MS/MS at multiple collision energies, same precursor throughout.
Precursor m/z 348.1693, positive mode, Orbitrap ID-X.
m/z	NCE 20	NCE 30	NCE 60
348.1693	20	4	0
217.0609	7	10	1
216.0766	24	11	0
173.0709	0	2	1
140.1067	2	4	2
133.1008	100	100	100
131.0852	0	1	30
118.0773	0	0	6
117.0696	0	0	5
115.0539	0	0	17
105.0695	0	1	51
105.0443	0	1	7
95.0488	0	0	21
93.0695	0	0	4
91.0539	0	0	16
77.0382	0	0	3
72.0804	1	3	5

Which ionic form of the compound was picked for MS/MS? [M+H]+. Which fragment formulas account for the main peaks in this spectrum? 216.0766 C11H10N3O2+; 133.1008 C10H13+; 131.0852 C10H11+; 115.0539 C9H7+; 105.0695 C8H9+; 91.0539 C7H7+. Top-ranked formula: C21H21N3O2. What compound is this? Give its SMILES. c1(C(=O)NC(C)c2cc(C)cc(C)c2)ccc(=O)n(-c2ccccc2)n1.
